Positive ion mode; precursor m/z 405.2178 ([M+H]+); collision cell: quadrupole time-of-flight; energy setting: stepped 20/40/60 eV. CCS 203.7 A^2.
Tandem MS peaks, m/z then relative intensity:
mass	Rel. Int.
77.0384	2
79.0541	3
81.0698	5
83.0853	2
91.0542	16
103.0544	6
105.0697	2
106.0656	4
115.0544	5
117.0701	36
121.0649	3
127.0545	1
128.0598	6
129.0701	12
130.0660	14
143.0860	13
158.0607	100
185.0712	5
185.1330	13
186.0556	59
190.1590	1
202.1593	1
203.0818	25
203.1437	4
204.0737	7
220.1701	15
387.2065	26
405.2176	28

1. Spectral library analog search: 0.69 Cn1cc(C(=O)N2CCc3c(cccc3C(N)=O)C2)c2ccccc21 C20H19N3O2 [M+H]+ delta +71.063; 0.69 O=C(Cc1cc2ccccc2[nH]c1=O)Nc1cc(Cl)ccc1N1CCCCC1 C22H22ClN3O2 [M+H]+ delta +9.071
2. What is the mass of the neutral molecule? 404.2100
3. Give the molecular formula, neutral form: C25H28N2O3
4. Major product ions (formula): 186.0556 C11H8NO2+; 158.0607 C10H8NO+; 117.0701 C9H9+
5. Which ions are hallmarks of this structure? 91.0542 = benzyl/tropylium
6. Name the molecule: N-{[1-(hydroxymethyl)cyclohexyl](phenyl)methyl}-2-(2-oxo-1,2-dihydroquinolin-3-yl)acetamide
7. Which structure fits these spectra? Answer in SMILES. O=C(Cc1cc2ccccc2[nH]c1=O)NC(c1ccccc1)C1(CO)CCCCC1
